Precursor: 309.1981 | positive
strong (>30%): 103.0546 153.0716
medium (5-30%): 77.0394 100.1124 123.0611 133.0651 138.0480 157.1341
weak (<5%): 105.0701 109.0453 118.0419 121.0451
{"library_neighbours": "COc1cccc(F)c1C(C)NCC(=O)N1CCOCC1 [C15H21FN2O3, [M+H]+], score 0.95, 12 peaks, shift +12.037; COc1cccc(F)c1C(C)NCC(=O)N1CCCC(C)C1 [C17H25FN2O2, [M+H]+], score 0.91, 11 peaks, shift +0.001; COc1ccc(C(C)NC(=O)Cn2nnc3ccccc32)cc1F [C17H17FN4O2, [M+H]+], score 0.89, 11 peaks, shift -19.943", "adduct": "[M+H]+", "candidate_formulas": "C17H25FN2O2 (+2.7 ppm), C16H30ClFO2 (-3.3 ppm), C12H26ClFN6 (+5.4 ppm); 16 CHNOPSFCl formulas within 10 ppm", "formula": "C17H25FN2O2", "fragments": "153.0716 C9H10FO+, 138.0480 C8H7FO+, 123.0611 C8H8F+, 103.0546 C8H7+, 100.1124 C6H14N+", "smiles": "COc1cccc(F)c1C(C)NCC(=O)N1CCC(C)CC1", "name": "2-{[1-(2-fluoro-6-methoxyphenyl)ethyl]amino}-1-(4-methylpiperidin-1-yl)ethan-1-one", "instrument": "Bruker timsTOF Pro 2", "collision_energy": "40 eV", "ccs": "175.6"}
